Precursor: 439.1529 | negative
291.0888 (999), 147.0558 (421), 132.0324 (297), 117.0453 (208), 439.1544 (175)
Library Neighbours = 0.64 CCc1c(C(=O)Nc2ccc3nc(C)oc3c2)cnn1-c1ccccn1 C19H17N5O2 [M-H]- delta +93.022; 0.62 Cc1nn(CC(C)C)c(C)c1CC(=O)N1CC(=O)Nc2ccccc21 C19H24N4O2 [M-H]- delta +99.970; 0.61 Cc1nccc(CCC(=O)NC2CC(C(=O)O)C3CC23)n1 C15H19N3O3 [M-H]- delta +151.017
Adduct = [M-H]-
Formula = C24H20N6O3
Fragments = 291.0888 C16H11N4O2-; 147.0558 C8H7N2O-; 117.0453 C7H5N2-
Smiles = COc1ccn2c(C(=O)Nc3ccc(NC(=O)c4cc5ccccn5n4)cc3C)cnc2c1
Instrument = Orbitrap ID-X
Collision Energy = NCE 30%
